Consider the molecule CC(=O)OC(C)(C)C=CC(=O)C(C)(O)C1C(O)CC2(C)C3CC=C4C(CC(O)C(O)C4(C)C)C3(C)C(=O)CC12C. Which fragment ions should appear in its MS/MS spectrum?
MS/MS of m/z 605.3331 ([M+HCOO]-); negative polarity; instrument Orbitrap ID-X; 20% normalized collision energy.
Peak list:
605.3318 (12), 499.3053 (15), 59.0132 (55), 44.9976 (100)
